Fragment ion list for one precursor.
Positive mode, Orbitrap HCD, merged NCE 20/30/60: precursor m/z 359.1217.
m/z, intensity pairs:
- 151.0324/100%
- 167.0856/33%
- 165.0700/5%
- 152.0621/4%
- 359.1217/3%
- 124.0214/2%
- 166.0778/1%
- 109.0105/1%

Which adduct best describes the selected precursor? [M+H]+
Monoisotopic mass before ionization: 358.1140
For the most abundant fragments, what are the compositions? 167.0856 C13H11+; 165.0700 C13H9+; 151.0324 C7H7N2S+
Provide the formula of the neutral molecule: C22H18N2OS
Best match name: IGS-1.76
Which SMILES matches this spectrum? O=C(CC(c1ccccc1)c1ccccc1)Nc1nc2ccccc2s1
